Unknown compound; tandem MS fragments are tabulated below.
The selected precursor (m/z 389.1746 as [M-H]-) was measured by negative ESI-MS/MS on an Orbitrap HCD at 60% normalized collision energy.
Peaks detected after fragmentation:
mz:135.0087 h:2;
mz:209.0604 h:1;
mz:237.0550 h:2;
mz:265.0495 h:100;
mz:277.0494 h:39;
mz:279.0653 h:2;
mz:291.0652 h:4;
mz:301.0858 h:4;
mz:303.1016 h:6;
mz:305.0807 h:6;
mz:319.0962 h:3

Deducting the [M-H]- adduct from the precursor gives 389.1746 + 1.0073 = 390.1819 Da.
Formula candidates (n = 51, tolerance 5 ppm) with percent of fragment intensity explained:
C23H28F2OS -2.6 ppm, 98%
C25H26O4 -3.2 ppm, 99%
C10H30N8O4S2 -3.2 ppm, 99%
Rather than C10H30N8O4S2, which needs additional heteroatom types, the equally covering C25H26O4 is selected (-3.2 ppm, RDBE 13).
MS2 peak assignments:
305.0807 C19H13O4-, loss of C6H12
303.1016 C20H15O3-, loss of C5H10O
301.0858 C20H13O3-, loss of C5H12O
291.0652 C18H11O4-, loss of C7H14
265.0495 C16H9O4-, loss of C9H16
Candidate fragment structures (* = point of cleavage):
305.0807 *C(C)=CCc1cc(-c2coc3cc(O)ccc3c2=O)ccc1O
291.0652 *C(*)=CCc1cc(-c2coc3cc(O)ccc3c2=O)ccc1O
265.0495 *Cc1cc(-c2coc3cc(O)ccc3c2=O)ccc1O
Identity: Corylifol A, C25H26O4, structure CC(C)=CCCC(C)=CCc1cc(-c2coc3cc(O)ccc3c2=O)ccc1O.
Stereoisomers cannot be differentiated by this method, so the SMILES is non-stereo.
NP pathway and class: Shikimates and Phenylpropanoids; Isoflavonoids
